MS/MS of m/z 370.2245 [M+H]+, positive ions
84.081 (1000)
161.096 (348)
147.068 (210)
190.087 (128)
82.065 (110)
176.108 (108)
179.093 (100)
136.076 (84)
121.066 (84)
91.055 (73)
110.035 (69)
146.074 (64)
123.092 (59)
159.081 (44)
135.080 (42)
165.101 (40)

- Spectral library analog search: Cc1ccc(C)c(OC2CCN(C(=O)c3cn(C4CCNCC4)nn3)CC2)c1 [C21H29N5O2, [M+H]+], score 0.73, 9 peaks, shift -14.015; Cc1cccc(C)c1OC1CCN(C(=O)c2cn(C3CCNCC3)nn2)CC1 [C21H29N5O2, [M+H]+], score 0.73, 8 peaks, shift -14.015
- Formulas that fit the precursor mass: C20H27N5O2 (+2.0 ppm), C20H35NOS2 (+3.3 ppm), C17H31ClF3N3 (+3.7 ppm), C15H27F4N5O (+5.6 ppm), C13H32FN7S2 (+7.5 ppm); 34 CHNOPSFCl formulas within 10 ppm
- Identify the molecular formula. C20H27N5O2
- Peaks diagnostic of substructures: 91.055 = benzyl/tropylium, 84.081 = tetrahydropyridinium (piperidine type)
- Groups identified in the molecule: amide; methoxy; secondary amine; benzene ring; piperidine; pyrrolidine
- Connectivity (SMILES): N1(C(=O)c2nnn(C3CCNCC3)c2C)CCCC1c1ccccc1OC
- Instrument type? Bruker timsTOF Pro 2
- Collision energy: 40 eV
- Collision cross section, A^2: 191.9
